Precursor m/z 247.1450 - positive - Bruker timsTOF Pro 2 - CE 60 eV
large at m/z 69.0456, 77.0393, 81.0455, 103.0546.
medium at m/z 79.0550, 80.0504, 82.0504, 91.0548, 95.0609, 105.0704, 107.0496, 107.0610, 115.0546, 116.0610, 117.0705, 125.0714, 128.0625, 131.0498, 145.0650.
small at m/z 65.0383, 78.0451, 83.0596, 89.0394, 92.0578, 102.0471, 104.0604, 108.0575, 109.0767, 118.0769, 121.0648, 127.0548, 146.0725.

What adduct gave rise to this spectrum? [M+H]+
Monoisotopic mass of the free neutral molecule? 246.1368
Formula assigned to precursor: C14H19N2O2+
Give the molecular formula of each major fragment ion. 81.0455 C4H5N2+, 77.0393 C6H5+, 69.0456 C3H5N2+
Which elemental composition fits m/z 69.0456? C3H5N2+
Which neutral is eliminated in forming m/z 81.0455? C10H14O2
Can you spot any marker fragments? 77.0393 = phenyl
Molecular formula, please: C14H18N2O2
DBE: 7
Please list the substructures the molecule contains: alcohol; benzene ring; pyrazole
Propose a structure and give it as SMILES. Cc1ccc(C)c(OCC(O)Cn2cccn2)c1
Best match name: 1-(2,5-dimethylphenoxy)-3-(1H-pyrazol-1-yl)propan-2-ol
